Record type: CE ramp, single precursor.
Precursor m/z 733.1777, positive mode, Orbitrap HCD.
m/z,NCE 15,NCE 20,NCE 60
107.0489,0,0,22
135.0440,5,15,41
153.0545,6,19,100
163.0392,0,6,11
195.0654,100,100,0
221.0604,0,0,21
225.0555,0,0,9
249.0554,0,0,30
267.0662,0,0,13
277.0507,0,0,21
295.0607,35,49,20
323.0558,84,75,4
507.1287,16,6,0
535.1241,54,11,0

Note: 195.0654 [C10H11O4+] is the top peak at low CE, replaced by 153.0545 [C8H9O3+] once the energy is high.
1. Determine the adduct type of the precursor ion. [M+H]+
2. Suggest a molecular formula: C37H32O16
3. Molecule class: 2-arylbenzofuran flavonoids
4. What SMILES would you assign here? COC(=O)C(Cc1ccc(O)c(O)c1)OC(=O)C=Cc1ccc(O)c2c1C(C(=O)OC(Cc1ccc(O)c(O)c1)C(=O)O)C(c1ccc(O)c(O)c1)O2
5. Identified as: 9'-Methyl lithospermate B
